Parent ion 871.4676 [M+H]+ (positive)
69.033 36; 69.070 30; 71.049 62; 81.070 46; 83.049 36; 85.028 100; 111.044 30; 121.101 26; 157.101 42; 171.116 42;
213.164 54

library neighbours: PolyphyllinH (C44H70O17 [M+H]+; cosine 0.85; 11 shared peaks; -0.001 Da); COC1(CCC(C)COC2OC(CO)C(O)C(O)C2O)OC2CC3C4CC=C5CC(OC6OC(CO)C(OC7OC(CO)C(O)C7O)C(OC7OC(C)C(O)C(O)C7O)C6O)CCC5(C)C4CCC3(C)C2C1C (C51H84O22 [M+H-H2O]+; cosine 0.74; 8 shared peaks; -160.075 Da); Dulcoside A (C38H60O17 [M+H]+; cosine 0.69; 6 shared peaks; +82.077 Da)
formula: C44H70O17
fragments: 85.028 C4H5O2+, 83.049 C5H7O+, 81.070 C6H9+, 71.049 C4H7O+, 69.033 C4H5O+
diagnostic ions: 69.070 = prenyl cation
class: Steroids and steroid derivatives
groups: alcohol; glycoside; steroid-type tetracycle
smiles: CC1CCC2(OC1)OC1CC3C4CC=C5CC(OC6OC(CO)C(OC7OCC(O)C(O)C7O)C(O)C6OC6OC(C)C(O)C(O)C6O)CCC5(C)C4CCC3(C)C1(O)C2C
name: 17-Hydroxy sprengerinin C
instrument: Orbitrap ID-X
collision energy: NCE 60
